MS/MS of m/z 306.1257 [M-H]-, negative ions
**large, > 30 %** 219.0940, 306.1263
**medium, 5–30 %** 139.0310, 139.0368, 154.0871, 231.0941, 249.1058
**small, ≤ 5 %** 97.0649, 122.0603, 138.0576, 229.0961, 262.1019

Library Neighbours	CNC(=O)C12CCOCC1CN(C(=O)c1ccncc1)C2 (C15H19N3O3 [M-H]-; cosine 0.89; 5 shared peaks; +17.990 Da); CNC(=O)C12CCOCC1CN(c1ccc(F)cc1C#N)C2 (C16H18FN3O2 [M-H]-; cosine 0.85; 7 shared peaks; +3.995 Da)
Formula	C15H18FN3O3
Groups	amide, pyridine, pyrrolidine, aryl fluoride
Smiles	n1cc(F)ccc1C(=O)N1CC2COCCC2(C(=O)NC)C1
Instrument	Bruker timsTOF Pro 2
Collision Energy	20 eV
Ccs	172.8
